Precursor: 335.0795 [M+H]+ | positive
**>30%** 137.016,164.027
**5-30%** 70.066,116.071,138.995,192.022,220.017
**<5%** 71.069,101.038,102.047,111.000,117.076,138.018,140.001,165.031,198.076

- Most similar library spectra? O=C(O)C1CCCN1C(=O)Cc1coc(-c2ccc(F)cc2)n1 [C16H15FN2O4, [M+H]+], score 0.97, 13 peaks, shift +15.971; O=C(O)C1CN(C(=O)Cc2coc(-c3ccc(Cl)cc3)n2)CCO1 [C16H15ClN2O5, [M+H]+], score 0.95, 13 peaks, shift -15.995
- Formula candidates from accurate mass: C16H15ClN2O4 (+0.6 ppm), C14H17ClF2N2OS (+1.2 ppm), C9H15ClN8O2S (-1.5 ppm), C12H21Cl2FO5 (-8.3 ppm), C19H11FN2O3 (-9.4 ppm); 97 CHNOPSFCl formulas within 10 ppm
- Formula: C16H15ClN2O4
- Substructure-indicative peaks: 70.066 = pyrrolinium (proline/pyrrolidine immonium)
- Anyone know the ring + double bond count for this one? 10
- Which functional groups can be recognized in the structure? carboxylic acid, amide, benzene ring, pyrrolidine, aryl chloride
- Structure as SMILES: O=C(O)C1CCCN1C(=O)Cc1coc(-c2ccc(Cl)cc2)n1
- Instrument: Bruker timsTOF Pro 2
- Collision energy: 40 eV
- Collision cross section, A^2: 177.0
